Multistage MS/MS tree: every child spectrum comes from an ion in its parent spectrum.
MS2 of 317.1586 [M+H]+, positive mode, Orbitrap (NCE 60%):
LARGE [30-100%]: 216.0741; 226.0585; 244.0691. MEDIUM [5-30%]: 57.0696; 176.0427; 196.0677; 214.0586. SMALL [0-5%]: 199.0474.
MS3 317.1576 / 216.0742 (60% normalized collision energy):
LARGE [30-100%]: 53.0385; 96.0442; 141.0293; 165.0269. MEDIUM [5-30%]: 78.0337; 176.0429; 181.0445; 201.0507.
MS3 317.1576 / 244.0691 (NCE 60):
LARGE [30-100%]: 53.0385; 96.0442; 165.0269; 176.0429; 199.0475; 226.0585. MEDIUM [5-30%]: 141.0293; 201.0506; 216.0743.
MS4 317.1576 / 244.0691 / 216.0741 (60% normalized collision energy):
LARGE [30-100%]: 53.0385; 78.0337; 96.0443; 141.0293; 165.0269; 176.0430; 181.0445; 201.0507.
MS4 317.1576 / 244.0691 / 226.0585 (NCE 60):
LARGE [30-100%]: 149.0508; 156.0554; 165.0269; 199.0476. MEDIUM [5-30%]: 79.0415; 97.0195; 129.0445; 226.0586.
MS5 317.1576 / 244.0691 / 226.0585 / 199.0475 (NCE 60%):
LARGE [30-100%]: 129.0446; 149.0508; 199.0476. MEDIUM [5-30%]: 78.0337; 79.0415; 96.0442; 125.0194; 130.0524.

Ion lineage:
C14H20F3N4O+, minus C5H11NO gives C9H9F3N3+
C14H20F3N4O+, minus C4H11N gives C10H9F3N3O+, minus CO gives C9H9F3N3+
C14H20F3N4O+, minus C4H11N gives C10H9F3N3O+, minus H2O gives C10H7F3N3+, minus CHN gives C9H6F3N2+
1. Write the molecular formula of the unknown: C14H19F3N4O
2. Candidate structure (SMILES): CC(C)(C)NC(=O)C1CCN(c2nccc(C(F)(F)F)n2)C1
